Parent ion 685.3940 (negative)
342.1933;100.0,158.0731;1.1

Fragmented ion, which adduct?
[2M-H]-
Neutral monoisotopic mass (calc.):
343.2008
Which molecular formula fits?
C18H25N5O2
What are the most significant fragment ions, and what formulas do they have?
342.1933 C18H24N5O2-
Structure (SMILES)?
Cc1nc(-c2cccc(C(=O)NCC(C)N3CCOCC3C)c2)n[nH]1
MS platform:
Bruker timsTOF Pro 2
Energy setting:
20/40/60 eV combined
CCS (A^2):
255.9
